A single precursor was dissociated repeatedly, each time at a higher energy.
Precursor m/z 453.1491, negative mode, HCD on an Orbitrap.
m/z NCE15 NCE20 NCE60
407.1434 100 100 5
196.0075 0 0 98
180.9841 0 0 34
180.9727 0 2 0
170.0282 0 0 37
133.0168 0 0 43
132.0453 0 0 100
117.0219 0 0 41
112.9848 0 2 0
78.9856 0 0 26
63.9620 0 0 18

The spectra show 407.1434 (C23H23N2O3S-) as the strongest signal at low energy, with 132.0453 (C8H6NO-) taking its place at high energy.
Q: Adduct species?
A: [M+HCOO]-
Q: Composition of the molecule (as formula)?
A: C23H24N2O3S
Q: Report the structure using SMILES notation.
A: CS(=O)(=O)c1cccc(NC(=O)N2CCC(c3cccc4ccccc34)CC2)c1
